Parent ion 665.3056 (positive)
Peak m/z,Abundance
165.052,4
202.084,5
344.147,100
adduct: [2M+Na]+
neutral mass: 321.1576
formula: C17H23NO5
smiles: CC(C)(CC(=O)O)CC(=O)NCc1ccc2c(c1)OCCCO2
instrument: Bruker timsTOF Pro 2
collision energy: 40 eV
ccs: 249.5
